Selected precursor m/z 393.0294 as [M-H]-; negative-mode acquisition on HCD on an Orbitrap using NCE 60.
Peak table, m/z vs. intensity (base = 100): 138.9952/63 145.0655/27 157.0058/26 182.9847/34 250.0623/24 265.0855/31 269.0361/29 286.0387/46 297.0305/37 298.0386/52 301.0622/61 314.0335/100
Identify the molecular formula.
C19H16Cl2O5
Tentative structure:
CC=C(C)c1c(Cl)c(O)c(C)c2c1Oc1cc(O)c(Cl)c(C)c1C(=O)O2
Assigned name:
Ustin II
